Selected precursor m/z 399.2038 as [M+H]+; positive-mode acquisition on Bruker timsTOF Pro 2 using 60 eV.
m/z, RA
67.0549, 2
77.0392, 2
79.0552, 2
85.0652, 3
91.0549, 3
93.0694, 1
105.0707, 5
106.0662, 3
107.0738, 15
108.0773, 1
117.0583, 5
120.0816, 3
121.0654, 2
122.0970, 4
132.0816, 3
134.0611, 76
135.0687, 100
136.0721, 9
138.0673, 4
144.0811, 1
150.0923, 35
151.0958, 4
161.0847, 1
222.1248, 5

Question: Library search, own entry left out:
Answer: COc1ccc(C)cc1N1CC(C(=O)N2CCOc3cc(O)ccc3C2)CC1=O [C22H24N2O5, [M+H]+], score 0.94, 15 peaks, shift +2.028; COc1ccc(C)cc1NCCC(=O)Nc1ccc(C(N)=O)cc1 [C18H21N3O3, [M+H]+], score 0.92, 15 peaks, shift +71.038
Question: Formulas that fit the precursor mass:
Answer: C21H26N4O4 (+2.8 ppm), C19H28F2N4OS (+3.4 ppm), C18H30N4O4S (-5.7 ppm), C17H22N10O2 (+9.6 ppm); 87 CHNOPSFCl formulas within 10 ppm
Question: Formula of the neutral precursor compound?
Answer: C21H26N4O4
Question: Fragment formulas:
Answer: 222.1248 C11H16N3O2+, 150.0923 C9H12NO+, 138.0673 C6H8N3O+, 134.0611 C8H8NO+, 122.0970 C8H12N+, 117.0583 C8H7N+, 107.0738 C7H9N+, 105.0707 C8H9+
Question: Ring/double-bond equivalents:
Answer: 11
Question: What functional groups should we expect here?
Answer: amide, lactam, methoxy, benzene ring, pyrazole
Question: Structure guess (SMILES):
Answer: COc1ccc(C)cc1N1CC(C(=O)Nc2cnn(CC3CCCO3)c2)CC1=O
Question: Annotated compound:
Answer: 1-(2-methoxy-5-methylphenyl)-5-oxo-N-{1-[(oxolan-2-yl)methyl]-1H-pyrazol-4-yl}pyrrolidine-3-carboxamide
